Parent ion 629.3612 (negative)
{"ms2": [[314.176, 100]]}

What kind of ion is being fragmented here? [2M-H]-
Top-ranked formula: C19H25NO3
Precursor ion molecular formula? C38H49N2O6-
Identify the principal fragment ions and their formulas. 314.176 C19H24NO3-
Instrument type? Bruker timsTOF Pro 2
Energy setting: 20 eV
CCS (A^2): 258.3
